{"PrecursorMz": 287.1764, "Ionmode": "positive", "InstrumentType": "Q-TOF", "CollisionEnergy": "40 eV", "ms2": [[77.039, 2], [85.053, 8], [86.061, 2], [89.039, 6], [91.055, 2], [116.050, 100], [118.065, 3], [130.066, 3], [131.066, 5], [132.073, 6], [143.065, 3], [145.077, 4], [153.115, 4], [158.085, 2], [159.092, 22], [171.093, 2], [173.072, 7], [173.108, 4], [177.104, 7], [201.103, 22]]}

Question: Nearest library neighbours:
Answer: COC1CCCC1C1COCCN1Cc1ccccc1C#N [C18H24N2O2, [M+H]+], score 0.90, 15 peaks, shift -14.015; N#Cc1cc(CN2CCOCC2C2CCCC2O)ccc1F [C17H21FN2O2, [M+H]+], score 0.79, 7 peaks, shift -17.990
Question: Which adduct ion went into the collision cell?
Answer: [M+H]+
Question: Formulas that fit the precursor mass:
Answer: C12H25F3N2S (+0.2 ppm), C10H22N8S (+1.1 ppm), C17H22N2O2 (+3.5 ppm), C14H26ClF3 (+5.6 ppm); 17 CHNOPSFCl formulas within 10 ppm
Question: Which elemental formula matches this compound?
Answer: C17H22N2O2
Question: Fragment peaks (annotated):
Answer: 201.103 C12H13N2O+; 177.104 C10H13N2O+; 173.072 C10H9N2O+; 159.092 C10H11N2+; 153.115 C9H15NO+; 116.050 C8H6N+; 89.039 C7H5+; 85.053 C4H7NO+
Question: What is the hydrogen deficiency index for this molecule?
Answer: 8
Question: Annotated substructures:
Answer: alcohol, tertiary amine, nitrile, benzene ring, morpholine
Question: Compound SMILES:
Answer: N#Cc1ccccc1CN1CCOCC1C1CCCC1O
Question: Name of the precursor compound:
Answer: 2-{[3-(2-hydroxycyclopentyl)morpholin-4-yl]methyl}benzonitrile
